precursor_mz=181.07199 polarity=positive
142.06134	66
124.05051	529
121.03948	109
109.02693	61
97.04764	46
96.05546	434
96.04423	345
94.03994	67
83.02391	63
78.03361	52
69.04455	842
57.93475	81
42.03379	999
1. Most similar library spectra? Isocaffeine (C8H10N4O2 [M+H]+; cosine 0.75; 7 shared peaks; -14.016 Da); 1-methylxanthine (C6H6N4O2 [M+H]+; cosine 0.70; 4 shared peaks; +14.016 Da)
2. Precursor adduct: [M+H]+
3. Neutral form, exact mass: 180.0647
4. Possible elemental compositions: C7H8N4O2 (-0.1 ppm), C7H16OS2 (+2.5 ppm)
5. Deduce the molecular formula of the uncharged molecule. C7H8N4O2
6. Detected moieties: imidazole, pyrimidine
7. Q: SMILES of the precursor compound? Cn1c(=O)c2[nH]cnc2n(C)c1=O
8. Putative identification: theophylline
9. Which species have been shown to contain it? Paullinia cupana, Ilex paraguariensis and others
10. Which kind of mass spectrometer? Orbitrap ID-X
11. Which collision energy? 60% (normalized)
